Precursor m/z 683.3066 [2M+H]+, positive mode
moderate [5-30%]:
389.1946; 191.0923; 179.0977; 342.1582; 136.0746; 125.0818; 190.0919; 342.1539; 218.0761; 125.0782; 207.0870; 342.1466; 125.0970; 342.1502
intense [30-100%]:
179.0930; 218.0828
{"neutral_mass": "341.1488", "formula": "C17H19N5O3", "rdbe": "11", "smiles": "COc1ccc(N2CC(C(=O)N3CCCn4ncnc43)CC2=O)cc1", "instrument": "Bruker timsTOF Pro 2", "collision_energy": "60 eV", "ccs": "267.4"}
